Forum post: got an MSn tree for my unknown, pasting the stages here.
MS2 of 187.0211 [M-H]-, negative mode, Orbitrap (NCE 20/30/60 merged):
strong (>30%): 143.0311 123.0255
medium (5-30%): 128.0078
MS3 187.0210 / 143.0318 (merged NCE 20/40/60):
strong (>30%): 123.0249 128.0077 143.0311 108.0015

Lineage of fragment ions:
C8H5F2O3-, minus CO2 gives C7H5F2O-
FORMULA	C8H6F2O3
NAME	2,6-Difluoro-3-methoxybenzoic acid
SMILES	COc1ccc(F)c(C(=O)O)c1F
